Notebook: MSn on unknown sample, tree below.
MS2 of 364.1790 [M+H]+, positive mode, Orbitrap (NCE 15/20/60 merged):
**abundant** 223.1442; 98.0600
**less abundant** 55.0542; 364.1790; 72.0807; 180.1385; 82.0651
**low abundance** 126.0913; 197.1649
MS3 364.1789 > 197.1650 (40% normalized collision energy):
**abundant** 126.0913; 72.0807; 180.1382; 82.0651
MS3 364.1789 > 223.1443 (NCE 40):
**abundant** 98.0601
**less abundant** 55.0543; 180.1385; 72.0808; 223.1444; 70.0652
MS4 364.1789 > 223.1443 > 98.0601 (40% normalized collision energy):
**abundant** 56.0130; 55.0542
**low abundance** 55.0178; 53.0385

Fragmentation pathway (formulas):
C19H27ClN3O2+ -(C8H6ClNO)-> C11H21N2O+
C19H27ClN3O2+ -(C7H8ClN)-> C12H19N2O2+ -(C7H11NO)-> C5H8NO+
Formula	C19H26ClN3O2
Smiles	Cc1ccc(Cl)cc1NC(=O)N1CCC(CC(=O)N2CCCC2)CC1
Name	N-(5-CHLORO-2-METHYLPHENYL)-4-[2-OXO-2-(PYRROLIDIN-1-YL)ETHYL]PIPERIDINE-1-CARBOXAMIDE
